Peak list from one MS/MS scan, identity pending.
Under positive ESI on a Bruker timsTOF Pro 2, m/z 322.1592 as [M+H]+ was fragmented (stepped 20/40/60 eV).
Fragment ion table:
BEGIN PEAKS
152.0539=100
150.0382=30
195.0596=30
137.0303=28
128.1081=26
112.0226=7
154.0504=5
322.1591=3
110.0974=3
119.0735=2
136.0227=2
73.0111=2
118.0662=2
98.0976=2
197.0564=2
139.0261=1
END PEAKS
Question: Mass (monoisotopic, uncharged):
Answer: 321.1511
Question: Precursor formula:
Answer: C16H24N3O2S+
Question: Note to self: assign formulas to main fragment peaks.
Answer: 195.0596 C9H11N2OS+, 152.0539 C8H10NS+, 150.0382 C8H8NS+
Question: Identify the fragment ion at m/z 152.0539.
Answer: C8H10NS+
Question: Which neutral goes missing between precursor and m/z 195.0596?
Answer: C7H13NO
Question: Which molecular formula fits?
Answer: C16H23N3O2S
Question: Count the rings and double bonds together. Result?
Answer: 7
Question: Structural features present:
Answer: urea; piperidine; thiazole
Question: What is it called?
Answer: N-[cyclopropyl(5-methyl-1,3-thiazol-2-yl)methyl]-1-oxa-7-azaspiro[3.5]nonane-7-carboxamide
Question: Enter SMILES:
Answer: C1CC2(CCO2)CCN1C(=O)NC(c1ncc(C)s1)C1CC1
